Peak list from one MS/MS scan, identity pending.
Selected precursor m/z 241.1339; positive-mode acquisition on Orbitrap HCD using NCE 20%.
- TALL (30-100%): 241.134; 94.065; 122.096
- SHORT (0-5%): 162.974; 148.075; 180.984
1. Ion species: [M+H]+
2. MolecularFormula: C15H16N2O
3. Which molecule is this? INH14
4. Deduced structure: CCc1ccc(NC(=O)Nc2ccccc2)cc1
